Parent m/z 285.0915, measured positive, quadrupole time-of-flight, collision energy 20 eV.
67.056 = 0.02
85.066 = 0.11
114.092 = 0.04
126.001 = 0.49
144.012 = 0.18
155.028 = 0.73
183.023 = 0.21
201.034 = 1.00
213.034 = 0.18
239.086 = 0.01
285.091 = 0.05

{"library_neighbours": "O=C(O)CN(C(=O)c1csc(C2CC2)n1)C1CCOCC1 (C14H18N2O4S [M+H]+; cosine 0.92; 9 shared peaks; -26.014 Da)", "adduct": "[M+H]+", "formula": "C12H16N2O4S", "precursor_ion": "C12H17N2O4S+", "groups": "carboxylic acid, amide, thiazole", "smiles": "Cc1nc(C(=O)N(CC(=O)O)C2CCOCC2)cs1"}
